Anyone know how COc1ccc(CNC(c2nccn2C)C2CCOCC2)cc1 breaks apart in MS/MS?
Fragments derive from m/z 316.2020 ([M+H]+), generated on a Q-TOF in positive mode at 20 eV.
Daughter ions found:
| 179.1185 | 100 | (C10H15N2O+)
| 121.0651 | 66 | (C8H9O+)
| 83.0606 | 13 | (C4H7N2+)
| 316.2027 | 12 | (C18H26N3O2+)
| 149.1082 | 10 | (C9H13N2+)
| 234.1498 | 8 | (C14H20NO2+)
| 161.1080 | 4 | (C10H13N2+)
